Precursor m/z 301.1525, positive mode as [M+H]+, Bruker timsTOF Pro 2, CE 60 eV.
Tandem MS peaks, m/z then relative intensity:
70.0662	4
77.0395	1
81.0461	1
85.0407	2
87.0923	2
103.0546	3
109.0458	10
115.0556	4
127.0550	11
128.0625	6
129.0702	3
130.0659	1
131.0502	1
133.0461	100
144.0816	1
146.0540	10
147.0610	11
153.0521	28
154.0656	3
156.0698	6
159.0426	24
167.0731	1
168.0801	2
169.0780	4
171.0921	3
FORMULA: C15H19F3N2O
SMILES: c1ccc(C(F)(F)F)c(C(C)CC(=O)N2CCC(N)C2)c1
